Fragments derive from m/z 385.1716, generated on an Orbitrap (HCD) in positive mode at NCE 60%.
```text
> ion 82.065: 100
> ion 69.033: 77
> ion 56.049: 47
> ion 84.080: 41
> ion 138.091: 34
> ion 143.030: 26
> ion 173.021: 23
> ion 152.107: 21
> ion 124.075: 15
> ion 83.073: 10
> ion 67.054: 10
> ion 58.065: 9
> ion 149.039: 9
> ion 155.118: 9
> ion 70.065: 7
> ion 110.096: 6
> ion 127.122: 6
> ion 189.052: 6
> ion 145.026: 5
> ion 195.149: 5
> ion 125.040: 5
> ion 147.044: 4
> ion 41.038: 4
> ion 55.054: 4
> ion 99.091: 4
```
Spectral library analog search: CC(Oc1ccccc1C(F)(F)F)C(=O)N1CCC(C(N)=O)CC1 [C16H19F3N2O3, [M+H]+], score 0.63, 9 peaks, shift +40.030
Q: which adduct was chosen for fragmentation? [M+H]+
Possible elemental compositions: C11H24F4N4O6 (+2.9 ppm), C24H26ClFO (-3.4 ppm), C19H23F3N2O3 (-4.6 ppm); 49 CHNOPSFCl formulas within 5 ppm
Formula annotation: C19H23F3N2O3
Assign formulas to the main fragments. 138.091 C8H12NO+; 84.080 C5H10N+; 82.065 C5H8N+; 69.033 C4H5O+; 56.049 C3H6N+
Which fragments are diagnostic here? 84.080 = tetrahydropyridinium (piperidine type)
Proposed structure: CC(Oc1ccccc1C(F)(F)F)C(=O)N1CCC(NC(=O)C2CC2)CC1
